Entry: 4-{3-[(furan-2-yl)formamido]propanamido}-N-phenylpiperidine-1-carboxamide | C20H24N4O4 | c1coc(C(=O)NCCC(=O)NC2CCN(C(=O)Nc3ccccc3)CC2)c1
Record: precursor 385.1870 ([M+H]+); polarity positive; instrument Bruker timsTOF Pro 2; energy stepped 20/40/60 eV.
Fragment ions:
385.1863 0.099
292.1298 0.210
266.1466 0.037
181.0968 0.047
166.0502 1.000
165.0641 0.046
127.0864 0.619
124.0392 0.555
112.0391 0.173
95.0127 0.727
84.0805 0.173
82.0651 0.023
Ion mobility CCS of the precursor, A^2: 191.2
